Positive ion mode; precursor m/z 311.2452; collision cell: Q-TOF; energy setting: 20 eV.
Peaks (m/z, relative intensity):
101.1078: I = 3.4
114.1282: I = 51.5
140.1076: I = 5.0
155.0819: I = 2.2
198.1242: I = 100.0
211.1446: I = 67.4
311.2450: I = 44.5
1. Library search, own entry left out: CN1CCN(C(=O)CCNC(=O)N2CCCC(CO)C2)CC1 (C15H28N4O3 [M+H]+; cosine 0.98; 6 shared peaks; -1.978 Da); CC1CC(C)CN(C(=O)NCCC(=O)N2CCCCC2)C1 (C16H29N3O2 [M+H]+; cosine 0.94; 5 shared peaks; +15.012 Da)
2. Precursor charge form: [M+H]+
3. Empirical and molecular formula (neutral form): C16H30N4O2
4. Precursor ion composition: C16H31N4O2+
5. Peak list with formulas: 211.1446 C11H19N2O2+; 198.1242 C9H16N3O2+; 140.1076 C8H14NO+; 114.1282 C7H16N+; 101.1078 C5H13N2+
6. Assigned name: 3,3-dimethyl-N-[3-(4-methylpiperazin-1-yl)-3-oxopropyl]piperidine-1-carboxamide
7. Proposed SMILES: CN1CCN(C(=O)CCNC(=O)N2CCCC(C)(C)C2)CC1
